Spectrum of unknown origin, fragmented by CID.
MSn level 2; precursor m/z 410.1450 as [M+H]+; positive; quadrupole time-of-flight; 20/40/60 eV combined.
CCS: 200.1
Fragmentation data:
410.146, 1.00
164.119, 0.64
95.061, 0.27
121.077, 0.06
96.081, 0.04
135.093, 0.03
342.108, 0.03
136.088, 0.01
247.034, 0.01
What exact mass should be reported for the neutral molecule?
409.1373
Which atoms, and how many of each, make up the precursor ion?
C21H21FN5OS+
Key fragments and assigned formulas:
96.081 C6H10N+
Composition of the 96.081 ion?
C6H10N+
Loss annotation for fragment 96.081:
C15H11FN4OS
Proposed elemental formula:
C21H20FN5OS
Sum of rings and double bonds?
14
Groups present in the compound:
tertiary amine, benzene ring, piperidine, thiophene, imidazole, pyrimidine, aryl fluoride
Give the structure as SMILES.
O=c1[nH]c(CN2CCCC(c3ncc[nH]3)C2)nc2cc(-c3ccc(F)cc3)sc12
